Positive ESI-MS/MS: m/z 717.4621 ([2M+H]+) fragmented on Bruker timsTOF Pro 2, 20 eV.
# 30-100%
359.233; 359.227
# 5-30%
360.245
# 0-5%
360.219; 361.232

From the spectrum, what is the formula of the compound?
C21H30N2O3
